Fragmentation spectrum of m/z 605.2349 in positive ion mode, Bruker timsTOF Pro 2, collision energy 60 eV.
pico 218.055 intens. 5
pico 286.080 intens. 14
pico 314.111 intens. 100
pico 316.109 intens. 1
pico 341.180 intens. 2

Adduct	[2M+Na]+
Neutral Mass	291.1219
Formula	C14H17N3O4
Fragments	314.111 C14H17N3NaO4+, 286.080 C12H13N3NaO4+, 218.055 C10H8N3O3+
Smiles	C(=O)(OCC)c1cn(C)nc1NC(=O)c1ccc(CC)o1
